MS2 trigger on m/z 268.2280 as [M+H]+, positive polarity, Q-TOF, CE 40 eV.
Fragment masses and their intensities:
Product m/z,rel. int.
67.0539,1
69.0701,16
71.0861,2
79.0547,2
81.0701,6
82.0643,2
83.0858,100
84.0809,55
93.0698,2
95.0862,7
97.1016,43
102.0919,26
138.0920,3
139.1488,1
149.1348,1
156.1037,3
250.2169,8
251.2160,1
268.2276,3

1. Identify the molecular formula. C16H29NO2
2. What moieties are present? amide, alcohol, piperidine
3. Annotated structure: CCC(CC1CCCCC1)C(=O)N1CCC(O)CC1
